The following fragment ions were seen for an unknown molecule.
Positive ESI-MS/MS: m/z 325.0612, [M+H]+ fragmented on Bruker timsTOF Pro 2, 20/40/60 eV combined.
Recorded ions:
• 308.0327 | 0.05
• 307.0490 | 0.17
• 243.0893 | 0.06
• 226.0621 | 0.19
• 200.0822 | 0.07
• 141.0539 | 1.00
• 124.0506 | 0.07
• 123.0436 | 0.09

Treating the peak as [M+H]+ leaves a neutral of 325.0612 - 1.0073 = 324.0539 Da.
We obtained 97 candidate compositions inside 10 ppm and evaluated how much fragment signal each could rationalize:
C9H13FN4O6S -0.2 ppm, 100%
C12H10ClFN6O2 +0.4 ppm, 100%
C13H14ClN4O2P -1.1 ppm, 100%
C10H17N2O6PS -1.8 ppm, 100%
C12H12N4O5S +3.3 ppm, 100%
Fragment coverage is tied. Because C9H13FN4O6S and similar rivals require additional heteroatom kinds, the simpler C12H12N4O5S is chosen (+3.3 ppm; RDBE 9).
Fragment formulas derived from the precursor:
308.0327 C12H10N3O5S+, loss of ammonia (H3N)
307.0490 C12H11N4O4S+, loss of water (H2O)
124.0506 C5H6N3O+, loss of C7H7NO4S
In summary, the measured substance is n1cc(NS(=O)(=O)c2ccc(C(N)=O)cc2)c(C(=O)O)n1C, of composition C12H12N4O5S.
